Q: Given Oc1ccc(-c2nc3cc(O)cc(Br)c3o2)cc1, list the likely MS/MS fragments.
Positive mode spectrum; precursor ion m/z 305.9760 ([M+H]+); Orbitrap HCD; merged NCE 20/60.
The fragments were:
big peaks, above 30% of base peak:
120.045	158.944	305.976 [C13H9BrNO3+]
mid-size peaks, 5-30%:
65.039 [C5H5+]	108.021	121.029	130.949	170.060	186.939	199.063 [C12H9NO2+]	227.058 [C13H9NO3+]
small peaks, below 5%:
171.068
